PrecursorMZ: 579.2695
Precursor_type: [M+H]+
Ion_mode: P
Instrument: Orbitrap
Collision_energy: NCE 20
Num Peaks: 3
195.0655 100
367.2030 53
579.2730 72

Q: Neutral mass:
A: 578.2628
Q: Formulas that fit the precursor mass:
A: C19H41Cl2FN10O5 (0.0 ppm), C32H38N2O8 (-1.0 ppm), C37H31FN6 (+4.8 ppm); 227 CHNOPSFCl formulas within 5 ppm
Q: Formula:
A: C32H38N2O8
Q: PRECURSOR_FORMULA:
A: C32H39N2O8+
Q: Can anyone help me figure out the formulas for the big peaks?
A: 367.2030 C22H27N2O3+; 195.0655 C10H11O4+
Q: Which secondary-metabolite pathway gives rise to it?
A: Alkaloids; Tryptophan alkaloids; Yohimbine-like alkaloids
Q: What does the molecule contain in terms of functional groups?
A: ester; methoxy; tertiary amine; benzene ring; indole; piperidine
Q: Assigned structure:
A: COC(=O)C1C2CC3c4[nH]c5ccccc5c4CCN3CC2CC(OC(=O)c2cc(OC)c(OC)c(OC)c2)C1OC
Q: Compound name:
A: Deserpidine
Q: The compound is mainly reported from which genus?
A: Rauvolfia
